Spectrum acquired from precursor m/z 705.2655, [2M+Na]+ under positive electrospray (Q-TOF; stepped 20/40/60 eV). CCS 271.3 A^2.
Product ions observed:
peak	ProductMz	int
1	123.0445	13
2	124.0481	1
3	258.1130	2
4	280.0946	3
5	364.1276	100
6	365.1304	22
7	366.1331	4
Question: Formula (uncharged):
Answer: C18H19N3O4
Question: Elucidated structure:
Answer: COc1ccccc1C(NC(=O)c1cc(C)oc1C)c1noc(C)n1
